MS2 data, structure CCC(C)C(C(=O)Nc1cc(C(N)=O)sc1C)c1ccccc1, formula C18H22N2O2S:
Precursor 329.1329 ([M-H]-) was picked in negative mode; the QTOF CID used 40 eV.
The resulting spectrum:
major (30-100%)	131.086	155.028	147.117	138.002
moderate (5-30%)	229.056	181.008	117.070	121.040
Collision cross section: 186.3
